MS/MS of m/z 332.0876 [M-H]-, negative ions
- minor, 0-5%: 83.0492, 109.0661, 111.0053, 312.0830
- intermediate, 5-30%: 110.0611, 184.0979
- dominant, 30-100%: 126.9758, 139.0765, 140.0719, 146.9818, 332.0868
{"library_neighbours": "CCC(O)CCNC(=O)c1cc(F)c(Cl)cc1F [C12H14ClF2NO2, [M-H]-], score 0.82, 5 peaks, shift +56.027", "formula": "C15H18ClF2NO3", "fragments": "184.0979 C9H14NO3-, 146.9818 C6H2ClF2-, 140.0719 C7H10NO2-, 139.0765 C8H11O2-, 126.9758 C6HClF-", "rdbe": "6", "smiles": "O=C(NC(CCO)C1CCOCC1)c1cc(F)c(Cl)cc1F", "instrument": "Bruker timsTOF Pro 2", "collision_energy": "stepped 20/40/60 eV", "ccs": "173.9"}
